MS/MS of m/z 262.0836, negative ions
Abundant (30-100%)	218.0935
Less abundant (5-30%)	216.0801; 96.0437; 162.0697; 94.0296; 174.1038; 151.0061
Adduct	[M-H]-
Neutral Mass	263.0906
Formula	C12H13N3O4
Fragments	218.0935 C11H12N3O2-; 216.0801 C11H10N3O2-; 174.1038 C10H12N3-; 96.0437 C5H6NO-; 94.0296 C5H4NO-
Smiles	C(=O)(O)c1ccc(CNC(=O)c2cc(C)n(C)n2)o1
Name	5-{[(1,5-dimethyl-1H-pyrazol-3-yl)formamido]methyl}furan-2-carboxylic acid
Instrument	Bruker timsTOF Pro 2
Collision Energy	20 eV
Ccs	220.1
